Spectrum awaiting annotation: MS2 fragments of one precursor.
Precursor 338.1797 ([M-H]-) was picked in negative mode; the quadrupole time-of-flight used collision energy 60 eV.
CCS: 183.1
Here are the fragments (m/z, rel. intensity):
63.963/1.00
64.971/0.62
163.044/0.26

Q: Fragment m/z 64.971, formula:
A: HO2S-
Q: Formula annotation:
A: C18H29NO3S
Q: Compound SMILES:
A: CCC(CC)C(NS(=O)(=O)CC1CCOCC1)c1ccccc1
